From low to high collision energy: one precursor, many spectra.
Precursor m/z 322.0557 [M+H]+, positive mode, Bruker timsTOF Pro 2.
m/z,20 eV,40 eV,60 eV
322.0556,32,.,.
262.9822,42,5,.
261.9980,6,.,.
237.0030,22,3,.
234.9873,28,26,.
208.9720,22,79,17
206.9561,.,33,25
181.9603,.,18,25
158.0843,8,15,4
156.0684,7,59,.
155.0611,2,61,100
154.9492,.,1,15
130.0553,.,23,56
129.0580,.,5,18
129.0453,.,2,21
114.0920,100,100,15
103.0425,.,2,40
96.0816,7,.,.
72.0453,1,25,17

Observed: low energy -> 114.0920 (C6H12NO+) base peak; high energy -> 155.0611 (C10H7N2+) base peak.
Which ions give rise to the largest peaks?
262.9822 C11H8BrN2O+, 237.0030 C10H10BrN2+, 234.9873 C10H8BrN2+, 208.9720 C8H6BrN2+, 206.9561 C8H4BrN2+, 181.9603 C7H5BrN+, 158.0843 C10H10N2+, 156.0684 C10H8N2+
Elemental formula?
C14H16BrN3O
Predicted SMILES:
C(#N)c1cc(Br)ccc1N1CC(C(=O)NCCC)C1
